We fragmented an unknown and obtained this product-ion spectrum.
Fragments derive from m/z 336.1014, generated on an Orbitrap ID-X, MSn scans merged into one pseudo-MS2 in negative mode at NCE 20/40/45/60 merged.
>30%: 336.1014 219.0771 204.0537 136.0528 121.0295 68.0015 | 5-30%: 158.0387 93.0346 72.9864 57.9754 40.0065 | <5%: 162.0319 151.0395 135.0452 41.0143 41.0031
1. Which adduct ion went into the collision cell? [M-H]-
2. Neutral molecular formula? C15H19N3O4S
3. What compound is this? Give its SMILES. CCOCc1nnc(NC(=O)Cc2ccc(OC)c(OC)c2)s1
